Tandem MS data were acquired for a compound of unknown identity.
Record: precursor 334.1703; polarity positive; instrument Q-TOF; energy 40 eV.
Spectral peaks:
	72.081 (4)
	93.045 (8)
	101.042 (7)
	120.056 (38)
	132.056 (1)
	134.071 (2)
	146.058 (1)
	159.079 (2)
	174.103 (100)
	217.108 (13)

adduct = [M+H]+
formula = C16H23N5OS
smiles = CC(C)C(NC(=O)NC1CCCSC1)c1nnc2ccccn12
